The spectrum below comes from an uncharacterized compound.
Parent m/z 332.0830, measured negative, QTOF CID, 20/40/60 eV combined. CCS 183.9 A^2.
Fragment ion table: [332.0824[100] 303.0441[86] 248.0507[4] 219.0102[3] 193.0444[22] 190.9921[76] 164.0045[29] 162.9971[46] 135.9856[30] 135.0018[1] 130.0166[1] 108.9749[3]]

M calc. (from [M-H]-): 332.0830 + 1.0073 = 333.0903 Da
Mass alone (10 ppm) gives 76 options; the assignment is C14H15N5O3S, error +2.1 ppm, RDBE 10.
Peak-by-peak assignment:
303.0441 C12H9N5O3S-, loss of C2H5
193.0444 C9H9N2OS-, loss of C5H5N3O2
190.9921 C8H3N2O2S-, loss of C6H11N3O
162.9971 C7H3N2OS-, loss of C7H11N3O2
Here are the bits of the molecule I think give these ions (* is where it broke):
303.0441 *Oc1ccc2nc(NC(=O)Cn3ncn(C)c3=O)sc2c1
193.0444 *Nc1nc2ccc(OCC)cc2s1
190.9921 *Oc1ccc2nc(NC(*)=O)sc2c1
162.9971 *Nc1nc2ccc(O*)cc2s1
The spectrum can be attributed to N-(6-ethoxy-1,3-benzothiazol-2-yl)-2-(4-methyl-5-oxo-4,5-dihydro-1H-1,2,4-triazol-1-yl)acetamide, C14H15N5O3S, CCOc1ccc2nc(NC(=O)Cn3ncn(C)c3=O)sc2c1.
